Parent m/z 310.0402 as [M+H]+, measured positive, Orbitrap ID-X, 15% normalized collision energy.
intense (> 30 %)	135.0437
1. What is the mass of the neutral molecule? 309.0323
2. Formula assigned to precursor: C15H14Cl2NO2+
3. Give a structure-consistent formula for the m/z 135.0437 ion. C8H7O2+
4. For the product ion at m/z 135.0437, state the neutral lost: C7H7Cl2N
5. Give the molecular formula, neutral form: C15H13Cl2NO2
6. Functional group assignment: secondary amine; benzene ring; aryl chloride
7. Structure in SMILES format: C(NCc1cccc(Cl)c1Cl)c1ccc2c(c1)OCO2
8. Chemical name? 1-(1,3-benzodioxol-5-yl)-N-(2,3-dichlorobenzyl)methanamine
